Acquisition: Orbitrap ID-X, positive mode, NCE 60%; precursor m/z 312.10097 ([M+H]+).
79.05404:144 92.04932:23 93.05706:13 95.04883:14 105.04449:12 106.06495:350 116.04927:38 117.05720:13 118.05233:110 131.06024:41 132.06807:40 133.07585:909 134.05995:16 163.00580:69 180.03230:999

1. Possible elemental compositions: C16H14ClN5 (-0.3 ppm), C13H14F5NO2 (-2.5 ppm), C21H13NO2 (-3.0 ppm); 23 CHNOPSFCl formulas within 5 ppm
2. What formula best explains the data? C16H14ClN5
3. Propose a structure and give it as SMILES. Clc1ccc2ncnc(N3C4CCC3c3cn[nH]c3C4)c2c1
